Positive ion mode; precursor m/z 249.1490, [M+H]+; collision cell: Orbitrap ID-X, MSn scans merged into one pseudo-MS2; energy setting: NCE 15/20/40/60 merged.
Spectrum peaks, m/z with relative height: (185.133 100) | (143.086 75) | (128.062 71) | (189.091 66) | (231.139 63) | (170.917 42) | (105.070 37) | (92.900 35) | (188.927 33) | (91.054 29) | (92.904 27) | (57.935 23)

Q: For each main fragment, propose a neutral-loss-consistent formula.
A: 185.133 C14H17+; 143.086 C11H11+; 128.062 C10H8+
Q: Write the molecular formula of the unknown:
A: C15H20O3
Q: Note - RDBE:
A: 6
Q: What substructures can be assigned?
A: lactone, epoxide
Q: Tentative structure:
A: C=C1C(=O)OC23C1CCC(C)C2CCC1(C)OC13
Q: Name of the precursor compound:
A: Arteannuin B
